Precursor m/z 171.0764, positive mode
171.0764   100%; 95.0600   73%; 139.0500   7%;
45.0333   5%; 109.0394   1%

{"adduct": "[M+H]+", "candidate_formulas": "C7H10N2O3 (-0.1 ppm), C5H12F2N2S (+1.2 ppm)", "formula": "C7H10N2O3", "rdbe": "4", "groups": "carboxylic acid; methoxy; pyrazole", "smiles": "COCc1nn(C)cc1C(=O)O", "instrument": "Orbitrap ID-X", "collision_energy": "NCE 20"}
